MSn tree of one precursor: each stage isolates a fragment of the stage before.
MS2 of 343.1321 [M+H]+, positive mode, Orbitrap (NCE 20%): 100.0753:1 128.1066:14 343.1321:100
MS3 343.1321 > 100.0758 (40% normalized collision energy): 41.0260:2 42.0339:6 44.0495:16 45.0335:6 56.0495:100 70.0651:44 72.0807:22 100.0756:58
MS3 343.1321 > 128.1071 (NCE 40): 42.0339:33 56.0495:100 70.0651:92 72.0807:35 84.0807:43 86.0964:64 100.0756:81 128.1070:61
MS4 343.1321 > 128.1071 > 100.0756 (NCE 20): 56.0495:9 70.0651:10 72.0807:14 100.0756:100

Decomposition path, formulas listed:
C15H23N2O5S+ -(C10H13NO4S)-> C5H10NO+
C15H23N2O5S+ -(C8H9NO4S)-> C7H14NO+ -(C2H4)-> C5H10NO+
{"formula": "C15H22N2O5S", "smiles": "Cc1cc(C(=O)O)ccc1S(=O)(=O)NCCN1CCCOCC1"}
